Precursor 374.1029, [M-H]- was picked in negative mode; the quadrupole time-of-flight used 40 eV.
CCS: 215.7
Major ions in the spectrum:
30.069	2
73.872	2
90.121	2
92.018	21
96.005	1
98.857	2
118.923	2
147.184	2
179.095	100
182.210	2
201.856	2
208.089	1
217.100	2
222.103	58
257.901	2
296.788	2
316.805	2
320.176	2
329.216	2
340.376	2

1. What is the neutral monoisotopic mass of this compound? 375.1098
2. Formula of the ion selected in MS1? C17H17ClN5O3-
3. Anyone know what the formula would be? C17H18ClN5O3
4. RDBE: 11
5. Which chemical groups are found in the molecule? amide, benzene ring, pyrrolidine, pyrazole, aryl chloride
6. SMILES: NC(=O)c1cc(C(=O)NC2CCN(C(=O)Cc3ccc(Cl)cc3)C2)n[nH]1
